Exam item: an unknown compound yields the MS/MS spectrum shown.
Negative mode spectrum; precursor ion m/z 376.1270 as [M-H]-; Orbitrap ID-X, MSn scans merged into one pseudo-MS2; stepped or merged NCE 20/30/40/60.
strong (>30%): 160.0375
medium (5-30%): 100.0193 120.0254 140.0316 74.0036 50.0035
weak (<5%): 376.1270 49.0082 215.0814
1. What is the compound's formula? C19H18F3N3O2
2. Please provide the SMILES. O=C(NCC1CC(=O)N(c2ccccc2)C1)Nc1ccccc1C(F)(F)F
